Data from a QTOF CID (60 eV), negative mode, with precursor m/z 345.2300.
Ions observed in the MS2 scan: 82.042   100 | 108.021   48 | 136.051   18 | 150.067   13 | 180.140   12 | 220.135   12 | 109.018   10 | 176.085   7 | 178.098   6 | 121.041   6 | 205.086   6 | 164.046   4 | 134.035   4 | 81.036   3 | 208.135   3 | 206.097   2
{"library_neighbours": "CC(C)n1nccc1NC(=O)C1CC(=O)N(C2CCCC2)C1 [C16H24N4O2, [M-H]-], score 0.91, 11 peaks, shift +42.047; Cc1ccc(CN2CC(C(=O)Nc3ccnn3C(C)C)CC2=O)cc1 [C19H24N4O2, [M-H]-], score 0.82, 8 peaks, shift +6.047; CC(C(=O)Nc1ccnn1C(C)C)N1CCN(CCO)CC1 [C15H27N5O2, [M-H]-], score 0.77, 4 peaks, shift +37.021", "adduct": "[M-H]-", "neutral_mass": "346.2369", "candidate_formulas": "C19H30N4O2 (+1.2 ppm), C19H38OS2 (+2.5 ppm), C14H30F4N4O (+4.9 ppm), C12H27FN10O (+5.6 ppm), C14H28F2N8 (-9.3 ppm); 16 CHNOPSFCl formulas within 10 ppm", "formula": "C19H30N4O2", "fragments": "136.051 C6H6N3O-; 108.021 C4H2N3O-; 82.042 C3H4N3-", "smiles": "C1(C)CCCC(N2CC(C(=O)Nc3ccnn3C(C)C)CC2=O)C1C"}
